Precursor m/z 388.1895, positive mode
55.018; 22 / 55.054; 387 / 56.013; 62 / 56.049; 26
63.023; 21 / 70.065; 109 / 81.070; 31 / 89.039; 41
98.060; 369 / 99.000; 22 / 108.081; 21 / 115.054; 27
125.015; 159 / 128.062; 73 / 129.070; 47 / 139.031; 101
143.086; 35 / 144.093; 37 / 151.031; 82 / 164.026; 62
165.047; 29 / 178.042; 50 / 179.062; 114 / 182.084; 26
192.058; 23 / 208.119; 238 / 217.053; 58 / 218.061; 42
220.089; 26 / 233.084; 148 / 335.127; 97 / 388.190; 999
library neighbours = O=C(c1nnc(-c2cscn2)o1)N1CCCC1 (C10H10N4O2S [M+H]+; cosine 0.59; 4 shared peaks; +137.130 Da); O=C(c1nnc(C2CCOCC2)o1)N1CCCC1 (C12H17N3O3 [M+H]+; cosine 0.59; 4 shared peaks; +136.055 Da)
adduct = [M+H]+
neutral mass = 387.1826
formula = C20H26ClN5O
fragments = 208.119 C9H14N5O+; 98.060 C5H8NO+; 55.054 C4H7+
smiles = Cn1c(C(=O)N2CCCC2)nnc1N1CCC(C)(c2cccc(Cl)c2)CC1
instrument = Orbitrap ID-X, MSn scans merged into one pseudo-MS2
collision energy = merged NCE 20/40/60
